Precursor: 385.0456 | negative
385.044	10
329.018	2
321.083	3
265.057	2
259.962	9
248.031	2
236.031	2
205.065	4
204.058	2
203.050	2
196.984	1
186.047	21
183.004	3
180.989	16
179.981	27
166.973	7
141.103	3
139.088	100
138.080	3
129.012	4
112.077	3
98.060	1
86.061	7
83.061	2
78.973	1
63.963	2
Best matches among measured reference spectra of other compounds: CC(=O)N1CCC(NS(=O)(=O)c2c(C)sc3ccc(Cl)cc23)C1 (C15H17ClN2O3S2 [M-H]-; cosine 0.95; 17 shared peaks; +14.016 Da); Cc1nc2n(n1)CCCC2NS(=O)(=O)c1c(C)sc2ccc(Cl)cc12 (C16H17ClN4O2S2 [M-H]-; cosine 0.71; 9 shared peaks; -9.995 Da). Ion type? [M-H]-. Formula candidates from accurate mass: C16H19ClN2O3S2 (+0.8 ppm), C12H9F3N8O2S (+1.9 ppm), C15H13F6O3P (+5.8 ppm); 228 CHNOPSFCl formulas within 10 ppm. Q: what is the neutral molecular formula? C16H19ClN2O3S2. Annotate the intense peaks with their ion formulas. 259.962 C9H7ClNO2S2-; 205.065 C7H13N2O3S-; 186.047 C7H10N2O2S-; 180.989 C9H6ClS-; 166.973 C8H4ClS-; 139.088 C7H11N2O-; 129.012 C4H5N2OS-; 86.061 C4H8NO-. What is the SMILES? CCC(=O)N1CCC(NS(=O)(=O)c2c(C)sc3ccc(Cl)cc23)C1. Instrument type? Bruker timsTOF Pro 2. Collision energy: 40 eV. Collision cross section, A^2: 186.7.
